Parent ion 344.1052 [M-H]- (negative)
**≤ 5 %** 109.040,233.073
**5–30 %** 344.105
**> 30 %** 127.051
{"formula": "C17H16FN3O4", "groups": "amide, imide, benzene ring, aryl fluoride", "smiles": "c1cc(-c2cnc(CCC(=O)NC3CCC(=O)NC3=O)o2)ccc1F", "instrument": "Orbitrap ID-X", "collision_energy": "20% (normalized)"}
